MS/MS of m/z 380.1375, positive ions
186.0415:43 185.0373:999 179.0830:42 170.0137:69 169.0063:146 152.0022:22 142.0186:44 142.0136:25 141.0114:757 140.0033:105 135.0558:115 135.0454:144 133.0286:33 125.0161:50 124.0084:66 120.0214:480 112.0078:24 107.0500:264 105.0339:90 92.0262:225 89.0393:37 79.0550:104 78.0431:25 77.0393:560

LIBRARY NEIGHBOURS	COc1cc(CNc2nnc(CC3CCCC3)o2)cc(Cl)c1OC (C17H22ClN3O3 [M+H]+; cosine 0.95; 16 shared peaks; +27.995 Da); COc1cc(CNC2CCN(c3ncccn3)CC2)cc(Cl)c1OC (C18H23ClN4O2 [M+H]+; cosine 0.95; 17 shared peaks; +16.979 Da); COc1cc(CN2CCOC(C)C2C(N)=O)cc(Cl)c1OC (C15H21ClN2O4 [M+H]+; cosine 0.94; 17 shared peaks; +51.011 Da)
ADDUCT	[M+H]+
NEUTRAL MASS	379.1299
CANDIDATE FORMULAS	C17H22FN5S2 (+0.4 ppm), C18H22ClN3O4 (+0.9 ppm), C19H18ClN7 (-2.6 ppm), C17H19F2N5OS (+6.3 ppm), C18H21NO8 (+9.2 ppm); 116 CHNOPSFCl formulas within 10 ppm
FORMULA	C18H22ClN3O4
FRAGMENTS	185.0373 C9H10ClO2+; 169.0063 C8H6ClO2+; 141.0114 C7H6ClO+; 135.0558 C7H7N2O+; 135.0454 C8H7O2+; 107.0500 C7H7O+; 105.0339 C7H5O+; 77.0393 C6H5+
SMILES	C(NC(=O)c1n[nH]c2c1CC(C)OC2C)c1cc(Cl)c(OC)c(OC)c1
INSTRUMENT	Bruker timsTOF Pro 2
COLLISION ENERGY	60 eV
CCS	193.4
